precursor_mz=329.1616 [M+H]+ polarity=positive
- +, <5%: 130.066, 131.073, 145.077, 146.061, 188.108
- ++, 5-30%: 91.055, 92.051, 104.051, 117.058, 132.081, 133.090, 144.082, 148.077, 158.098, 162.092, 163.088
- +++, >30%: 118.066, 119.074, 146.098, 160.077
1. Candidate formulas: C17H20N4O3 (+2.4 ppm), C14H27ClF2N2S (-2.5 ppm), C11H21N8O2P (+5.5 ppm); 44 CHNOPSFCl formulas within 10 ppm
2. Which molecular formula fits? C17H20N4O3
3. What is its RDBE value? 10
4. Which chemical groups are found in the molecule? amide, pyridine, pyrazole
5. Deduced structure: C1CC1c1cc(C(=O)NC2COCC2Oc2cnn(C)c2)ccn1
6. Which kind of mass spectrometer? Bruker timsTOF Pro 2
7. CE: 60 eV
8. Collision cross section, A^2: 180.5
